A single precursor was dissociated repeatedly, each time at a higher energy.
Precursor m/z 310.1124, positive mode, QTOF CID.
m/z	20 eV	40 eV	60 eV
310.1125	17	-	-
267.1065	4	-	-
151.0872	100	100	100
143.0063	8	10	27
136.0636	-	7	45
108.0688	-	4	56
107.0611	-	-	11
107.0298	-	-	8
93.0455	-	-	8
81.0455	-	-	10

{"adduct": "[M+H]+", "formula": "C15H17ClFN3O", "smiles": "CC(C)c1cc(C(=O)NCc2c(F)cccc2Cl)nn1C"}
